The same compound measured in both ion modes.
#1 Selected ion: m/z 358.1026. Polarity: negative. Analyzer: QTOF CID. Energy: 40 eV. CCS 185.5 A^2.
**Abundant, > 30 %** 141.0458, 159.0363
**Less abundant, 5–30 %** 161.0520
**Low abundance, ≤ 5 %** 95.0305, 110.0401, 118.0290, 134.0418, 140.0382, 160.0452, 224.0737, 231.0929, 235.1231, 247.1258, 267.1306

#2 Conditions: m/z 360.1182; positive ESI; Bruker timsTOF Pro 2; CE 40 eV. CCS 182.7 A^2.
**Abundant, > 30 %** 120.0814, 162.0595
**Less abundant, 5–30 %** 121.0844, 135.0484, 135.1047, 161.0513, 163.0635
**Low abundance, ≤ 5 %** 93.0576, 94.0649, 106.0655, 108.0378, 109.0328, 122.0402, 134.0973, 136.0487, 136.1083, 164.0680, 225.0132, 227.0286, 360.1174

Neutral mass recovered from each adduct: 359.1099 from 358.1026 as [M-H]-; 359.1109 from 360.1182 as [M+H]+.
Q: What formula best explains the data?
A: C18H18FN3O2S
Q: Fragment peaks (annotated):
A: from the [M+H]+ precursor, 161.0513 C9H6FN2+; 135.1047 C9H13N+; 93.0576 C6H7N+
Q: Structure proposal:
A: CC(C)c1ccccc1NS(=O)(=O)c1cnn(-c2ccccc2F)c1
